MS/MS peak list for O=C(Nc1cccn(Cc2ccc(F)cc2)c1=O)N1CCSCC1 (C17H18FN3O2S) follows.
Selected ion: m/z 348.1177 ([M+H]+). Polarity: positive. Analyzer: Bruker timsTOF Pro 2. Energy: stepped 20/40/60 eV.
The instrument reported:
dominant, > 30 %: 109.045, 245.073 | intermediate, 5–30 %: 104.053 | minor, ≤ 5 %: 83.030
Collision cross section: 184.1
